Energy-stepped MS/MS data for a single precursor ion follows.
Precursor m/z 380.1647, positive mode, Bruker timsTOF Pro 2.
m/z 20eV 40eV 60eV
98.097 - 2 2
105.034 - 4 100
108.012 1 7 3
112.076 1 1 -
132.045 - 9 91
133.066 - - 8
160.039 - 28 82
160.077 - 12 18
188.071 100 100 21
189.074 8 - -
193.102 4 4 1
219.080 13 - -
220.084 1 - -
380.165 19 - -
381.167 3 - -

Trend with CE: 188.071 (C11H10NO2+) dominant early, 105.034 (C7H5O+) dominant late.
ADDUCT	[M+H]+
FRAGMENTS	188.071 C11H10NO2+; 160.077 C10H10NO+; 160.039 C9H6NO2+; 132.045 C8H6NO+; 105.034 C7H5O+
FORMULA	C18H25N3O4S
SMILES	CCOc1ccc2cc(C(=O)N3CCC(CNS(C)(=O)=O)CC3)[nH]c2c1
NAME	N-{[1-(6-ethoxy-1H-indole-2-carbonyl)piperidin-4-yl]methyl}methanesulfonamide
